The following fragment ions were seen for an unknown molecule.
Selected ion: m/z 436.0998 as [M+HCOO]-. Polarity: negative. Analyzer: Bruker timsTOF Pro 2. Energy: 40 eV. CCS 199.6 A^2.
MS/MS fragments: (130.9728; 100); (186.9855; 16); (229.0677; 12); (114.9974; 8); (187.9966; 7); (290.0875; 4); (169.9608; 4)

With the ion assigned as [M+HCOO]-, the free molecule has mass 436.0998 - 44.9982 = 391.1016.
150 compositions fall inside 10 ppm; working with C18H21N3O3S2 (-2.1 ppm; RDBE 10).
Top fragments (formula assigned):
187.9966 C5H6N3OS2-, loss of C14H16O4
130.9728 C3H3N2S2-, loss of C16H19NO5
Substructures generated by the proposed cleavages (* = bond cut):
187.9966 *NC(=O)CSc1nnc(C)s1
130.9728 *Sc1nnc(C)s1
Pretty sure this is Cc1nnc(SCC(=O)NC2(c3ccc4c(c3)OCCO4)CCCC2)s1 - formula checks out as C18H21N3O3S2.
